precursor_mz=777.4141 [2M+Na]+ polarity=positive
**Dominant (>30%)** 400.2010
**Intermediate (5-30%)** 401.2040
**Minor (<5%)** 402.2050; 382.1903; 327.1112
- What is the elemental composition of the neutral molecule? C20H28FN3O3
- Assign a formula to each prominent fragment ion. 400.2010 C20H28FN3NaO3+
- Instrument: Bruker timsTOF Pro 2
- Energy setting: 20/40/60 eV combined
- Collision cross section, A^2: 282.9
